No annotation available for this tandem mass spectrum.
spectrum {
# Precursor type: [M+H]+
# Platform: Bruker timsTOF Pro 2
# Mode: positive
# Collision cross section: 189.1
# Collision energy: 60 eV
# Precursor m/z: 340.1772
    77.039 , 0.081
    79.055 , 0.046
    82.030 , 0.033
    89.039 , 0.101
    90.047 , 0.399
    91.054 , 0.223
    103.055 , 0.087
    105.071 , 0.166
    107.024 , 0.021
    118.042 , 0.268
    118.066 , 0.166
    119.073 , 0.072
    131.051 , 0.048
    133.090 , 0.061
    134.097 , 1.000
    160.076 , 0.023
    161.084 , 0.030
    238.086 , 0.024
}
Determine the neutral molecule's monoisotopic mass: 339.1695
Formula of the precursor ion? C18H22N5O2+
Which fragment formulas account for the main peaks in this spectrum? 134.097 C9H12N+, 118.066 C8H8N+, 118.042 C6H4N3+, 91.054 C7H7+, 90.047 C7H6+
Deduce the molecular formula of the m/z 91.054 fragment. C7H7+
What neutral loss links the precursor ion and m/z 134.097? C9H10N4O2
Do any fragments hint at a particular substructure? 91.054 = benzyl/tropylium, 77.039 = phenyl
What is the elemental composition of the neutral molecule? C18H21N5O2
Double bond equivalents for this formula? 11
Key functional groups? amide; aniline nitrogen; benzene ring; pyrimidine
Which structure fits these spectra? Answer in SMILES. CCN(Cc1ccc(C(=O)N(C)C)cc1)c1ncnc2onc(C)c12
Identify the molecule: 4-{[ethyl({3-methyl-[1,2]oxazolo[5,4-d]pyrimidin-4-yl})amino]methyl}-N,N-dimethylbenzamide
